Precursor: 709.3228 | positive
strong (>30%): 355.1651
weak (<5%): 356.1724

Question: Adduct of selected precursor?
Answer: [2M+H]+
Question: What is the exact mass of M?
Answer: 354.1580
Question: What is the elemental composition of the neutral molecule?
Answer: C20H22N2O4
Question: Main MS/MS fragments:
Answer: 355.1651 C20H23N2O4+
Question: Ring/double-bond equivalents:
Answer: 11
Question: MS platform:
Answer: Bruker timsTOF Pro 2
Question: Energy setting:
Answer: 20 eV
Question: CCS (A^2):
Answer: 255.5
